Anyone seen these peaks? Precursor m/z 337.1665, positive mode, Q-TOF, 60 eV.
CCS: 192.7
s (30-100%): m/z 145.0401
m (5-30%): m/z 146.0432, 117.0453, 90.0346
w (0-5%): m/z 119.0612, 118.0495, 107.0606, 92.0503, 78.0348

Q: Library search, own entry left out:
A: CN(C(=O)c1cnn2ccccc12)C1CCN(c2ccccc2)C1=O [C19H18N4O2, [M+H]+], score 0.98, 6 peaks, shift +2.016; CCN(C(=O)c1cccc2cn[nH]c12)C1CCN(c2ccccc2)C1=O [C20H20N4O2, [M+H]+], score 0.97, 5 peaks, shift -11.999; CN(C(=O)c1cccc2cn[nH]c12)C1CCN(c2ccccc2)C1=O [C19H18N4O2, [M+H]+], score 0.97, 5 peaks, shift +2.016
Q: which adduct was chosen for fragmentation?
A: [M+H]+
Q: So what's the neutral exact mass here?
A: 336.1586
Q: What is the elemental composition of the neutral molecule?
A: C19H20N4O2
Q: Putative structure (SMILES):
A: n12ccccc1c(C(=O)Nc1ccc(NC(=O)CC(C)C)cc1)cn2
Q: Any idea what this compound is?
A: N-[4-(3-methylbutanamido)phenyl]pyrazolo[1,5-a]pyridine-3-carboxamide
